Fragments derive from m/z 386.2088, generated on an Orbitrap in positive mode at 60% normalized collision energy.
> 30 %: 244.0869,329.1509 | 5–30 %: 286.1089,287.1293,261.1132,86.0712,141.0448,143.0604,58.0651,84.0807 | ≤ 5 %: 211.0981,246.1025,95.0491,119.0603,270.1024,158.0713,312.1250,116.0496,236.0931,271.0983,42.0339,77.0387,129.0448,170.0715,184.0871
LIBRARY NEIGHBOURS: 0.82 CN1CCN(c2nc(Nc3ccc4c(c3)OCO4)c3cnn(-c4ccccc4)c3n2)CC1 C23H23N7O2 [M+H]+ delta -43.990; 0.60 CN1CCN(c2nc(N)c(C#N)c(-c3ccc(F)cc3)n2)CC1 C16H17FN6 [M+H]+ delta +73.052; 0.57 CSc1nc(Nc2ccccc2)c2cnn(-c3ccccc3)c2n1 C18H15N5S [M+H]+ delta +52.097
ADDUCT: [M+H]+
FORMULA: C22H23N7
FRAGMENTS: 329.1509 C19H17N6+, 286.1089 C17H12N5+, 84.0807 C5H10N+, 58.0651 C3H8N+
SMILES: CN1CCN(c2nc(Nc3ccccc3)c3cnn(-c4ccccc4)c3n2)CC1
